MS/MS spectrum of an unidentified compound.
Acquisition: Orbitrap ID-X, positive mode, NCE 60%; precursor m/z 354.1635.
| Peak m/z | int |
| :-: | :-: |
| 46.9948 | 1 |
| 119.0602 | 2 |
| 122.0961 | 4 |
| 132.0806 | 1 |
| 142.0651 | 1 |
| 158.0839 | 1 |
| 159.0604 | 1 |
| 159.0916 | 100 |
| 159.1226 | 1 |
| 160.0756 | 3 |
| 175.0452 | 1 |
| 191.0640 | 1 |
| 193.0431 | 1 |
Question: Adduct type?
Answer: [M+H]+
Question: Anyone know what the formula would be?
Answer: C20H23N3OS
Question: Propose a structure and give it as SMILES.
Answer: CCc1ccccc1NC(=O)CSC1=NC(C)(C)Nc2ccccc21
